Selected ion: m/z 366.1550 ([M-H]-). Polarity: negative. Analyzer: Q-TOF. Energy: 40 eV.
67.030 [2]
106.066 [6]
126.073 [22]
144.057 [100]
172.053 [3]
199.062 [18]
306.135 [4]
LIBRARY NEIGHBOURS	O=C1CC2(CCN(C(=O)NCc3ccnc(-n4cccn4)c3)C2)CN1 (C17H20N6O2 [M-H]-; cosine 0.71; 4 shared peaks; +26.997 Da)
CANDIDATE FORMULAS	C17H20F3N5O (+0.8 ppm), C13H25F4NO6 (+1.3 ppm), C14H27ClFN5OS (+3.8 ppm), C11H25ClF3N5O3 (+6.7 ppm); 57 CHNOPSFCl formulas within 10 ppm
FORMULA	C17H20F3N5O
SMILES	CC1(C)C(C(F)(F)F)CCN1C(=O)NCc1ccnc(-n2cccn2)c1
